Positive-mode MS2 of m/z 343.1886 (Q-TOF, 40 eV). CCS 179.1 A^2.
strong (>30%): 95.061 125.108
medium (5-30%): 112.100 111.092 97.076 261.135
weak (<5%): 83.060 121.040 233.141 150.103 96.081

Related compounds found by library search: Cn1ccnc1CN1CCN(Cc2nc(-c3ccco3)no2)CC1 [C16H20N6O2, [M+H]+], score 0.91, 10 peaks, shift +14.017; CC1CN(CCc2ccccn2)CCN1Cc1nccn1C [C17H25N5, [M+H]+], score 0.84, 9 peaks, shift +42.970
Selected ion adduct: [M+H]+
Monoisotopic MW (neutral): 342.1804
Formula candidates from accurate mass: C17H22N6O2 (+2.6 ppm), C16H29F3O2S (-7.9 ppm), C12H20F2N10 (-8.0 ppm); 46 CHNOPSFCl formulas within 10 ppm
Which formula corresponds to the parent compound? C17H22N6O2
Identify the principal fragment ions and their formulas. 125.108 C7H13N2+; 112.100 C6H12N2+; 111.092 C6H11N2+; 97.076 C5H9N2+; 95.061 C5H7N2+
SMILES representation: CC1CN(Cc2nc(-c3ccco3)no2)CCN1Cc1nccn1C
